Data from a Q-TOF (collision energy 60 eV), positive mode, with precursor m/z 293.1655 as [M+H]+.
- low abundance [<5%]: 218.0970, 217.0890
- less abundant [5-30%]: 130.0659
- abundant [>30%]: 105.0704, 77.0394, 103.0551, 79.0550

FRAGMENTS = 130.0659 C9H8N+; 105.0704 C8H9+; 103.0551 C8H7+; 79.0550 C6H7+; 77.0394 C6H5+
DIAGNOSTIC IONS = 130.0659 = indolylmethyl (quinolinium); 77.0394 = phenyl
FORMULA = C19H20N2O
SMILES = Cc1ccccc1CN(C)C(=O)Cc1c[nH]c2ccccc12
NAME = 2-(1H-indol-3-yl)-N-methyl-N-[(2-methylphenyl)methyl]acetamide
